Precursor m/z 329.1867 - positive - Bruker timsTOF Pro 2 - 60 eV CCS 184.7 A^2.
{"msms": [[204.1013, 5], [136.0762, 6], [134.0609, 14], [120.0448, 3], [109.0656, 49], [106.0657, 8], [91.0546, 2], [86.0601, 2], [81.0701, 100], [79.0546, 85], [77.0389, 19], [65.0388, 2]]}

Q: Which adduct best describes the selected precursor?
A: [M+H]+
Q: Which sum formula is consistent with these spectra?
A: C19H24N2O3
Q: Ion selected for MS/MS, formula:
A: C19H25N2O3+
Q: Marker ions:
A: 77.0389 = phenyl
Q: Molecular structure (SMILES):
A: O=C(NCCCC(=O)N1CCOc2ccccc21)C1C2CCCC21
Q: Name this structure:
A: N-[4-(3,4-dihydro-2H-1,4-benzoxazin-4-yl)-4-oxobutyl]bicyclo[3.1.0]hexane-6-carboxamide
